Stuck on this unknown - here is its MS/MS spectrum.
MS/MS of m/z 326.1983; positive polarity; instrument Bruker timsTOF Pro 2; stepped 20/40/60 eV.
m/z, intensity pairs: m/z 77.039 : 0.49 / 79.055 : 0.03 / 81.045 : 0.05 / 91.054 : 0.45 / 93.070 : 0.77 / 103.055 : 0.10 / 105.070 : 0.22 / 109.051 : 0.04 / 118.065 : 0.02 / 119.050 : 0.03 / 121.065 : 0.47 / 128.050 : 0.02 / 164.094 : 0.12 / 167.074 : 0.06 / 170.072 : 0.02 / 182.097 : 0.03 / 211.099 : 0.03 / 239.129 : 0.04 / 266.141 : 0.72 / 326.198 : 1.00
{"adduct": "[M+H]+", "neutral_mass": "325.1903", "fragments": "266.141 C15H16N5+; 164.094 C7H10N5+; 121.065 C8H9O+; 105.070 C8H9+; 103.055 C8H7+; 93.070 C7H9+; 91.054 C7H7+; 77.039 C6H5+", "formula": "C18H23N5O", "smiles": "n1cnc2nc(C)c(C)c(NCc3ccccc3COC(C)C)n12", "name": "5,6-dimethyl-N-({2-[(propan-2-yloxy)methyl]phenyl}methyl)-[1,2,4]triazolo[1,5-a]pyrimidin-7-amine"}
